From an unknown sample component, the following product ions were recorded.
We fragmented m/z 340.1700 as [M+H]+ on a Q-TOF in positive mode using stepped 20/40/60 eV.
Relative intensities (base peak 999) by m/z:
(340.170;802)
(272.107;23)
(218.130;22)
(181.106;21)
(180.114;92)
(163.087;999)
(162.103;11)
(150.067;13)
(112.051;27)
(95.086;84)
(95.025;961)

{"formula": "C16H25N3O3S", "smiles": "CC1(C)CC(NC(=O)c2ccn(C3CCCC3)n2)CCS1(=O)=O"}
